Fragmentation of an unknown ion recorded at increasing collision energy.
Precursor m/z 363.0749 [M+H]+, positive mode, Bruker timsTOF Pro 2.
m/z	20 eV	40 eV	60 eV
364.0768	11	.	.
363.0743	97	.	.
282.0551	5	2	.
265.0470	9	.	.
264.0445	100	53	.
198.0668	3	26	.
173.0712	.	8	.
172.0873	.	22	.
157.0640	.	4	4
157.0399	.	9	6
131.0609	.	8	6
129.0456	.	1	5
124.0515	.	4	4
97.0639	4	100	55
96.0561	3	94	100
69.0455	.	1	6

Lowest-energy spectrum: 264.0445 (C11H10N3O3S+) on top. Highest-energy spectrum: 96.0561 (C4H6N3+) on top.
Fragments: 264.0445 C11H10N3O3S+; 96.0561 C4H6N3+
Formula: C13H13F3N4O3S
Smiles: Cn1ccc(NS(=O)(=O)c2cccc(C(=O)NCC(F)(F)F)c2)n1
